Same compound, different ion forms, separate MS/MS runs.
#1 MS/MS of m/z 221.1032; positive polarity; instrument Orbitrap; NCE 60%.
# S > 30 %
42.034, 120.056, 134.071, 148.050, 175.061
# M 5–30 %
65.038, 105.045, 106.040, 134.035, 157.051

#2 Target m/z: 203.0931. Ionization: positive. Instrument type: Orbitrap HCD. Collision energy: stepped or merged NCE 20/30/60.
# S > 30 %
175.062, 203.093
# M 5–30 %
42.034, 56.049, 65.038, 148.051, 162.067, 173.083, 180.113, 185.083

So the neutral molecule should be 220.0959 from 221.1032 as [M+H]+, 220.0964 from 203.0931 as [M+H-H2O]+.
{"formula": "C10H12N4O2", "fragments": "from the [M+H-H2O]+ precursor, 185.083 C10H9N4+; 175.062 C8H7N4O+; 173.083 C9H9N4+", "smiles": "C(=O)(O)c1cn(C)nc1-c1cnn(CC)c1"}
